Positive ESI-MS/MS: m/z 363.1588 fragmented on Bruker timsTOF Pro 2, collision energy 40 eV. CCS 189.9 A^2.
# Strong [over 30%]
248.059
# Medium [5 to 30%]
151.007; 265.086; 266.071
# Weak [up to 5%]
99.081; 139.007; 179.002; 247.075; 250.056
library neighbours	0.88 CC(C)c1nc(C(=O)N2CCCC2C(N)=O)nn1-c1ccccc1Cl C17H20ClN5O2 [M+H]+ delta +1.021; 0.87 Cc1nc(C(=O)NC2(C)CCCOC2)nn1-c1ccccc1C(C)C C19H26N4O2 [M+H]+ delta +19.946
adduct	[M+H]+
formula	C18H23ClN4O2
precursor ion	C18H24ClN4O2+
fragments	265.086 C12H14ClN4O+; 248.059 C12H11ClN3O+
smiles	c1(Cl)ccccc1-n1nc(C(=O)NC2(CC)CCOC2)nc1C(C)C
